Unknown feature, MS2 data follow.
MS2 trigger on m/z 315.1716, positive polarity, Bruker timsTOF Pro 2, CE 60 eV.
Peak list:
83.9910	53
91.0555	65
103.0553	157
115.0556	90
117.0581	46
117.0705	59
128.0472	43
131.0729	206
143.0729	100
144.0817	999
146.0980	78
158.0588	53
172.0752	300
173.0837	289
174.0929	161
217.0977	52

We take [M+H]+, so the intact neutral weighs 315.1716 - 1.0073 = 314.1643 Da.
Elemental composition C18H22N2O3 (+4.1 ppm, RDBE 9), picked from 36 formulas within 10 ppm.
Explaining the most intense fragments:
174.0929 C11H12NO+, loss of C7H11NO2
173.0837 C11H11NO+, loss of C7H12NO2
172.0752 C11H10NO+, loss of C7H13NO2
144.0817 C10H10N+, loss of C8H13NO3
131.0729 C9H9N+, loss of C9H14NO3
Fragmentation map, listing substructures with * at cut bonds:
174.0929 *c1c(C)c(=O)n(C)c2ccccc12
173.0837 *c1c(C)c(=O)n(C)c2ccccc12
172.0752 *c1c(C)c(=O)n(C)c2ccccc12
The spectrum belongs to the C18H22N2O3 compound Cc1c(C(=O)NC(CO)C2CCC2)c2ccccc2n(C)c1=O.
